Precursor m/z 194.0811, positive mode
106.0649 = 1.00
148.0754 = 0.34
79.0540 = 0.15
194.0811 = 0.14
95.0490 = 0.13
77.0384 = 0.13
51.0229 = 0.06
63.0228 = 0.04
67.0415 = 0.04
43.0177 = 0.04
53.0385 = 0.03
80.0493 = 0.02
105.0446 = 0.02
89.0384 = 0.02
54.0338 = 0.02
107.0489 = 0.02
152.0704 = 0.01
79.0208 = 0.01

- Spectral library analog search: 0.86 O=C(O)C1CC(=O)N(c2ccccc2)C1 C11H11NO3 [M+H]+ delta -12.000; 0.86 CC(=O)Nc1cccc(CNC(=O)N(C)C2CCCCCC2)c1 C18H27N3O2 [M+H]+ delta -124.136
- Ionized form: [M+H]+
- What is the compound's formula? C10H11NO3
- Deduce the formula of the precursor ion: C10H12NO3+
- Which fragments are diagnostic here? 77.0384 = phenyl
- Assigned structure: CC(=O)Nc1ccc(CC(=O)O)cc1
- What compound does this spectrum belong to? actarit
- MS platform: Orbitrap ID-X, MSn scans merged into one pseudo-MS2
- Energy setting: NCE 20/30/40/60 merged
